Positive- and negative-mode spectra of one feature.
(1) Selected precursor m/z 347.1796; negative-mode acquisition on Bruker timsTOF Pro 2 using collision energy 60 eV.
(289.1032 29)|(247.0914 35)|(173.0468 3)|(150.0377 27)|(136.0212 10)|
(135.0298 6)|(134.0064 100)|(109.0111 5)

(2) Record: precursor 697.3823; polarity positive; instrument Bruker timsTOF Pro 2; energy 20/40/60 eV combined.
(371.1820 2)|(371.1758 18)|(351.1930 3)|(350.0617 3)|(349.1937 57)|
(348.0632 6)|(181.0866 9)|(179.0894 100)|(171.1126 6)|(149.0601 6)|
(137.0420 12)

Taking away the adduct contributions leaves 348.1869 from 347.1796 as [M-H]-; 348.1875 from 697.3823 as [2M+H]+.
Question: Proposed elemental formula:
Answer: C19H28N2O2S
Question: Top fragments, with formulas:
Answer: from the [M-H]- precursor, 289.1032 C15H17N2O2S-; 247.0914 C13H15N2OS-; 150.0377 C8H8NS-; 109.0111 C6H5S-
Question: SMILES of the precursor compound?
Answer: CC(=O)N1CCC(C(=O)NC(C)c2ccc(SC(C)C)cc2)CC1
